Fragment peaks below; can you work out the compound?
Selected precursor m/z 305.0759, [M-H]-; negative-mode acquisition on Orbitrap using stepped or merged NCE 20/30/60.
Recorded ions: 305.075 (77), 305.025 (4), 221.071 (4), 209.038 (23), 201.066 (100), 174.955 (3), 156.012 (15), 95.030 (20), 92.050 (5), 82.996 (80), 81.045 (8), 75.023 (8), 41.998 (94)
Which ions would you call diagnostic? 41.998 = cyanate
What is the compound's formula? C15H15FN2O2S
Identify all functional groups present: amide; benzene ring; thiophene; aryl fluoride
What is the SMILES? O=C(NCCCNC(=O)c1ccccc1F)c1cccs1
